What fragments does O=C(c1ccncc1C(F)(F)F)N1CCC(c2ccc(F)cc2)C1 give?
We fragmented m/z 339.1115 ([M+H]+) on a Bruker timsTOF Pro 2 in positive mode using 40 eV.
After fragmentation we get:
109.0455[13]
128.0314[7]
129.0704[2] = C10H9+
131.0244[3] = C7H3N2O+
134.0501[2]
135.0603[4] = C9H8F+
147.0296[3] = C6H4F3N+
147.0611[7]
148.0375[100]
149.0767[14]
156.0263[7] = C7H4F2NO+
164.0876[21]
183.0371[3] = C8H5F2N2O+
339.1125[5] = C17H15F4N2O+
CCS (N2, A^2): 176.6
